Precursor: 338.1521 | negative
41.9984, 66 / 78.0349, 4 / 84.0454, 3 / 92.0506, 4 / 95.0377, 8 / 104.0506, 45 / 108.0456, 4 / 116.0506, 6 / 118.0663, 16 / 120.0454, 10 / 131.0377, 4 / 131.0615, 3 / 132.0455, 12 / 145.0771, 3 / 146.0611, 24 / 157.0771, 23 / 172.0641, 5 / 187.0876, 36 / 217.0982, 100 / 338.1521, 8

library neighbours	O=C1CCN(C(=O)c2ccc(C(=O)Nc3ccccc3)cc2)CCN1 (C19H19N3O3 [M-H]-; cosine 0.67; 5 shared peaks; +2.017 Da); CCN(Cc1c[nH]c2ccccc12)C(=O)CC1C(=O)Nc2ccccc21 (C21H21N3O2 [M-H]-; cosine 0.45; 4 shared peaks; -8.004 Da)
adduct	[M-H]-
candidate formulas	C12H21N9OS (+1.2 ppm), C19H21N3O3 (+3.2 ppm), C9H19F6N7 (-3.6 ppm), C17H23F2N3S (+3.8 ppm), C9H19F2N9O3 (+4.4 ppm); 21 CHNOPSFCl formulas within 5 ppm
formula	C19H21N3O3
precursor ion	C19H20N3O3-
fragments	217.0982 C12H13N2O2-, 187.0876 C11H11N2O-, 157.0771 C10H9N2-, 146.0611 C9H8NO-, 132.0455 C8H6NO-, 118.0663 C8H8N-, 104.0506 C7H6N-, 41.9984 CNO-
diagnostic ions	41.9984 = cyanate
smiles	O=C(NC(Cc1cccnc1)C(=O)NC1CCOC1)c1ccccc1
instrument	Orbitrap ID-X, MSn scans merged into one pseudo-MS2
collision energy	NCE 20/30/40/60 merged
